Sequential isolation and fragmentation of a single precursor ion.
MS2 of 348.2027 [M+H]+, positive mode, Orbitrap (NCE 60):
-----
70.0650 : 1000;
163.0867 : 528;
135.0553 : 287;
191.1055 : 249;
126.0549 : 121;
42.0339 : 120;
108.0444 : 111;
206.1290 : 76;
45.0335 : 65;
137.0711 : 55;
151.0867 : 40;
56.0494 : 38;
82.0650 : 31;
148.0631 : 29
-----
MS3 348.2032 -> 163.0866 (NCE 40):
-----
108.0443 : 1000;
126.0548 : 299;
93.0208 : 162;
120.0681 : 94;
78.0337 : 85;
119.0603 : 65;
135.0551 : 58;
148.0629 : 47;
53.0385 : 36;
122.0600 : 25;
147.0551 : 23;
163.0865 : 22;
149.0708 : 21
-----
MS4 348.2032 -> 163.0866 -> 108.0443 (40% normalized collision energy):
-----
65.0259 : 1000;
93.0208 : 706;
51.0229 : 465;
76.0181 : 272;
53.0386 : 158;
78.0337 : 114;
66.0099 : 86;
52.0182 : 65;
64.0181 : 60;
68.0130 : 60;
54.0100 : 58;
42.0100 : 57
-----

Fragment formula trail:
C17H26N5O3+ -(C8H15N3O2)-> C9H11N2O+ -(C3H5N)-> C6H6NO+
Formula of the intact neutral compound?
C17H25N5O3
Enter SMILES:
CCOC(C)c1noc(CN2CCN(c3cncc(OC)c3)CC2)n1
